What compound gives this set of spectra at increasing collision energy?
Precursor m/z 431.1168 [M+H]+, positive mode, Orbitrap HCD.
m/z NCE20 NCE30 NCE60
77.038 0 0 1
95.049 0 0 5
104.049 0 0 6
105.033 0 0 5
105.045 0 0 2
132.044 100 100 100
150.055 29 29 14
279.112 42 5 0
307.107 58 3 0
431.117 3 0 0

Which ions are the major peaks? 279.112 C17H15N2O2+
Molecular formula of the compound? C23H18N4O3S
Resolved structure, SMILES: n1oc(Cn2c(=O)n(-c3cc(C)ccc3C)c(=O)c3ccccc32)nc1-c1cccs1
